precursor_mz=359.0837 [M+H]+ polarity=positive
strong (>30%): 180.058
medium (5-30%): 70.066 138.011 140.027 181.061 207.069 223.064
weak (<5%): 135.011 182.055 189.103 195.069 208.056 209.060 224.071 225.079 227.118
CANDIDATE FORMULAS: C10H14ClF3N6O3 (-1.1 ppm), C15H19ClN2O4S (+2.8 ppm), C12H21F2N2O2PS2 (+3.9 ppm); 133 CHNOPSFCl formulas within 10 ppm
FORMULA: C15H19ClN2O4S
PRECURSOR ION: C15H20ClN2O4S+
SMILES: CC(C(=O)NC1CCCN(c2ccccc2Cl)C1=O)S(C)(=O)=O
INSTRUMENT: Bruker timsTOF Pro 2
COLLISION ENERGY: 40 eV
CCS: 176.4
